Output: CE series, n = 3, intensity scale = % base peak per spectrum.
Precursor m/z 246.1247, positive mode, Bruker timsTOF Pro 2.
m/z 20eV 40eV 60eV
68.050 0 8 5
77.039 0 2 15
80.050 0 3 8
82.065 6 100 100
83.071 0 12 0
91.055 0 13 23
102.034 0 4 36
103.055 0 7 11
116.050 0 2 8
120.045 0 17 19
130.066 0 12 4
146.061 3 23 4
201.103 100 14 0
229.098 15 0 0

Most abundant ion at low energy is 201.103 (C12H13N2O+); at high energy it is 82.065 (C5H8N+).
1. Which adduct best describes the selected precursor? [M+H]+
2. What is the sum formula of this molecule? C13H15N3O2
3. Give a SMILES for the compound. N#Cc1ccccc1OCCNC1(C(N)=O)CC1
